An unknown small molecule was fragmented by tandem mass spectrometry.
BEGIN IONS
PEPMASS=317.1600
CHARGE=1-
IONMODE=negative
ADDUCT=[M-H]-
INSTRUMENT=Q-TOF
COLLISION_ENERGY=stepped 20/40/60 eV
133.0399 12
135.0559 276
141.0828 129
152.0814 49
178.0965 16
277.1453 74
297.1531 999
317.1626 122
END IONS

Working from [M-H]-: M = 317.1600 + 1.0073 = 318.1673 Da.
With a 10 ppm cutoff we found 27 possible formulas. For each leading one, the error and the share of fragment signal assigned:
C9H19FN10O2 -1.2 ppm, 95%
C14H21F3N4O +1.7 ppm, 95%
C12H26F3N2O2P -3.5 ppm, 74%
C14H24F2N4S -5.3 ppm, 78%
C7H18F4N10 +6.5 ppm, 95%
C14H21F3N4O and C7H18F4N10 tie on the fragments. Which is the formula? C14H21F3N4O (+1.7 ppm, RDBE 5).
Fragment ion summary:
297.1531 C14H19F2N4O-, loss of hydrogen fluoride (FH)
277.1453 C14H18FN4O-, loss of F2H2
152.0814 C7H10N3O-, loss of C7H10F3N
141.0828 C7H10FN2-, loss of C7H10F2N2O
135.0559 C7H7N2O-, loss of C7H13F3N2
The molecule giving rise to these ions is Cn1nccc1CCC(=O)NC1CCCN(CC(F)(F)F)C1 (C14H21F3N4O).
